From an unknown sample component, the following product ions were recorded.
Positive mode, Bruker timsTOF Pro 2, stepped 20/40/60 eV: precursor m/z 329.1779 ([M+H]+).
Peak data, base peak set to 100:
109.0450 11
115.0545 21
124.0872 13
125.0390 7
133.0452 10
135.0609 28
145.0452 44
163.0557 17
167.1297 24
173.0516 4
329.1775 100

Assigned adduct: [M+H]+. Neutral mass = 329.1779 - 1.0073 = 328.1706 Da.
Tolerance 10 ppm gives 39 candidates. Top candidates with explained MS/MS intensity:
C18H21FN4O +2.1 ppm, 100%
C8H19F3N10O +3.3 ppm, 90%
C8H22F2N10S -3.5 ppm, 78%
C11H18F2N10 +6.8 ppm, 84%
The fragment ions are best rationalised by C18H21FN4O (delta +2.1 ppm, RDBE 10).
Consistent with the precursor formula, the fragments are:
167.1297 C8H15N4+, loss of C10H7FO
163.0557 C10H8FO+, loss of C8H14N4
145.0452 C10H6F+, loss of C8H16N4O
135.0609 C9H8F+, loss of C9H14N4O
124.0872 C6H10N3+, loss of C12H12FNO
115.0545 C9H7+, loss of C9H15FN4O
109.0450 C7H6F+, loss of C11H16N4O; fluorobenzyl
All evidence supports C18H21FN4O with the connectivity CC(C)c1nnc2n1CCN(C(=O)C1CC1c1ccc(F)cc1)C2.
